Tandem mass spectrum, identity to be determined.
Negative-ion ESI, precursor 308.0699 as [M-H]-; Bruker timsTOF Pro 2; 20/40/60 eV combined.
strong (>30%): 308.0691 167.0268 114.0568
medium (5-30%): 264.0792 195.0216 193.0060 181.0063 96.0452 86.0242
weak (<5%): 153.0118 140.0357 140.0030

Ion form [M-H]-; neutral M computed as 308.0699 + 1.0073 = 309.0772.
Elemental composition C15H16ClNO4 (+1.3 ppm, RDBE 8), picked from 57 formulas within 10 ppm.
Annotated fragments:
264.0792 C14H15ClNO2-, loss of carbon dioxide (CO2)
195.0216 C10H8ClO2-, loss of C5H7NO2
167.0268 C9H8ClO-, loss of C6H7NO3
114.0568 C5H8NO2-, loss of C10H7ClO2
96.0452 C5H6NO-, loss of C10H9ClO3
Substructure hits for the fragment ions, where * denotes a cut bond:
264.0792 *C1(NC(=O)C2COc3ccc(Cl)cc3C2)CCC1
195.0216 *C(=O)C1COc2ccc(Cl)cc2C1
167.0268 *C1COc2ccc(Cl)cc2C1
114.0568 *NC1(C(=O)O)CCC1
Output: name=1-(6-chloro-3,4-dihydro-2H-1-benzopyran-3-amido)cyclobutane-1-carboxylic acid; formula=C15H16ClNO4; smiles=O=C(NC1(C(=O)O)CCC1)C1COc2ccc(Cl)cc2C1
